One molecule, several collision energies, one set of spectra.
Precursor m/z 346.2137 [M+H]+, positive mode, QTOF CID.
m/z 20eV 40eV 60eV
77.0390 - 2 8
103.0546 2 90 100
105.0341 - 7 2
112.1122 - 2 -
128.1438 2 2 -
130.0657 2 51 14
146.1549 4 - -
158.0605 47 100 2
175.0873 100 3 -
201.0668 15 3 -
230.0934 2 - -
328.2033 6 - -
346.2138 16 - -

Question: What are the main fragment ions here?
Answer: 201.0668 C11H9N2O2+; 175.0873 C10H11N2O+; 158.0605 C10H8NO+; 130.0657 C9H8N+
Question: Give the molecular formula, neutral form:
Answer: C19H27N3O3
Question: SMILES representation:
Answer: CC(C)C(O)C(C)(C)CNC(=O)NCc1coc(-c2ccccc2)n1
